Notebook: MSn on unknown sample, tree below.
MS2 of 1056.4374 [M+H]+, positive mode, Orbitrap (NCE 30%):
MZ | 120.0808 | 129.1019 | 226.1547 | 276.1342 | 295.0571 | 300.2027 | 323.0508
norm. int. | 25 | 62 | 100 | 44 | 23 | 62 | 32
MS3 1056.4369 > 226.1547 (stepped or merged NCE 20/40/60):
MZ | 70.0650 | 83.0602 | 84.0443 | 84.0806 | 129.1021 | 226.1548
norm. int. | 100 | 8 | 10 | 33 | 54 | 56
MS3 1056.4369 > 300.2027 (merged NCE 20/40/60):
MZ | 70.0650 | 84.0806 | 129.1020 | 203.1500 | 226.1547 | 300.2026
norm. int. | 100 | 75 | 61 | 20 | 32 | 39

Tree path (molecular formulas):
C46H66N13O12S2+ -(C33H40N8O9S2)-> C13H26N5O3+
- Anyone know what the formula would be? C46H65N13O12S2
- Enter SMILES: O=C(C1CSSCC(N)C(=O)NC(Cc2ccc(O)cc2)C(=O)NC(Cc2ccccc2)C(=O)NC(CCC(N)=O)C(=O)NC(CC(N)=O)C(=O)N1)N1CCCC1C(=O)NC(CCCCN)C(=O)NCC(N)=O
- State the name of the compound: Lypressin
